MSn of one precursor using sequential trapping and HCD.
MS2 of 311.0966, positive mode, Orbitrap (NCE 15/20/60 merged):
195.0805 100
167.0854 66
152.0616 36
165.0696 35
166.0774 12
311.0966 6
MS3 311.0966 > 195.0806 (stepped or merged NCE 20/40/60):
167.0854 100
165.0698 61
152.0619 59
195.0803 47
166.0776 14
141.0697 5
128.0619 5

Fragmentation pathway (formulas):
C16H15N4OS+ -(C2H4N4S)-> C14H11O+
ADDUCT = [M+H]+
FORMULA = C16H14N4OS
SMILES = n1nnn(C)c1SC(C(=O)c1ccccc1)c1ccccc1
